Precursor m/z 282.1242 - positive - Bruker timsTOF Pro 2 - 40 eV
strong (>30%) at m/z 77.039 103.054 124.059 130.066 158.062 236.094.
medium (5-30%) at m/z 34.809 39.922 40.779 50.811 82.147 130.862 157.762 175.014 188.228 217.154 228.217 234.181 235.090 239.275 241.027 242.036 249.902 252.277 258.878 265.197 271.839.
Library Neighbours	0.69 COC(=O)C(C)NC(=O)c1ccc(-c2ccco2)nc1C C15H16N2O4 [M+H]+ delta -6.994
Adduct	[M+H]+
Formula	C16H15N3O2
Fragments	158.062 C10H8NO+, 130.066 C9H8N+, 77.039 C6H5+
Smiles	c1cc(-c2cccnc2)oc1CNc1cnccc1CO
Name	[3-({[5-(pyridin-3-yl)furan-2-yl]methyl}amino)pyridin-4-yl]methanol
